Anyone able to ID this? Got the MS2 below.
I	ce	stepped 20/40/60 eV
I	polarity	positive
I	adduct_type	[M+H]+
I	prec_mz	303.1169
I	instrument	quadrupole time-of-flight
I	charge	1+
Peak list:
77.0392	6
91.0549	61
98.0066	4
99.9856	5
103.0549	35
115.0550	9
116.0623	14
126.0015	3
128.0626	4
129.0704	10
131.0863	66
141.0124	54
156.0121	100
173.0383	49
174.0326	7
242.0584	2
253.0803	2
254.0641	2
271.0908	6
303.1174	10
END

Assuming [M+H]+, subtracting the adduct gives 303.1169 - 1.0073 = 302.1096 Da for the neutral.
My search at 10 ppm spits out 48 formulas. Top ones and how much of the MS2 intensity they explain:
C13H19FN2O3S -1.4 ppm, 97%
C14H12F2N6 +1.6 ppm, 81%
C11H13F3N6O -2.2 ppm, 81%
C16H18N2O2S +2.4 ppm, 98%
C14H20FO4P +4.3 ppm, 74%
Going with C16H18N2O2S here - most fragments fit it, +2.4 ppm off, RDBE 9.
Annotated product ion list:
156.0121 C6H6NO2S+, loss of C10H13N
141.0124 C5H5N2OS+, loss of C11H14O
131.0863 C10H11+, loss of C6H8N2O2S
103.0549 C8H7+, loss of C8H12N2O2S
91.0549 C7H7+, loss of C9H12N2O2S
Spectrum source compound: COCc1nc(C(=O)NCC2(c3ccccc3)CC2)cs1, C16H18N2O2S.
